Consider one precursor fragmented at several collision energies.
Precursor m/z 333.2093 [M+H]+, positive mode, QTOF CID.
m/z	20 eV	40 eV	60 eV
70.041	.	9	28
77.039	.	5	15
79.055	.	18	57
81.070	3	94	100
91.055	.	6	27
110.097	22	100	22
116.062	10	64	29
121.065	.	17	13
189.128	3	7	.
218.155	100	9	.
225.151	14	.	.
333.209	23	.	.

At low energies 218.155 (C14H20NO+) dominates the spectrum; 81.070 (C6H9+) does so at high energies.
What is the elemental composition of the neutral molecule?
C18H25FN4O
Compound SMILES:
Cc1cccc(OC2CCCCC2NCc2ncnn2CCF)c1
